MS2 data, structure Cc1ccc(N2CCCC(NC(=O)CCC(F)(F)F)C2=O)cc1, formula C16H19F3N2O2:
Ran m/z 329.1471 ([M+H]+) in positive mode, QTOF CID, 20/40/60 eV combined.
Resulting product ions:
70.0655: 10 "C4H8N+"; 77.0202: 3 "C3H3F2+"; 91.0547: 9 "C7H7+"; 97.0265: 2 "C3H4F3+"; 118.0658: 9; 120.0813: 8 "C8H10N+"; 125.0209: 3 "C4H4F3O+"; 130.0658: 2 "C6H9FNO+"; 144.0814: 2 "C7H11FNO+"; 145.0892: 3 "C7H12FNO+"; 158.0972: 4 "C8H13FNO+"; 160.1127: 100; 187.1235: 16 "C12H15N2+"; 188.1087: 3; 205.1342: 59; 311.1372: 11 "C16H18F3N2O+"; 329.1480: 43 "C16H20F3N2O2+"
